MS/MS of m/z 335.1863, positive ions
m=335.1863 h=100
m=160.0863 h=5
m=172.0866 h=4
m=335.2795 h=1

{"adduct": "[M+H]+", "neutral_mass": "334.1794", "formula": "C20H22N4O", "fragments": "172.0866 C10H10N3+; 160.0863 C9H10N3+", "rdbe": "12", "smiles": "CCC(C(=O)NCc1cc(-c2ccccn2)nn1C)c1ccccc1", "instrument": "Orbitrap ID-X", "collision_energy": "20% (normalized)"}
